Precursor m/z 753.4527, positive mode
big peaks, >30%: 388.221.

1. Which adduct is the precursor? [2M+Na]+
2. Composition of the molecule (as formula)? C19H31N3O4
3. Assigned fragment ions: 388.221 C19H31N3NaO4+
4. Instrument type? Bruker timsTOF Pro 2
5. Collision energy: stepped 20/40/60 eV
6. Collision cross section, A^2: 267.8
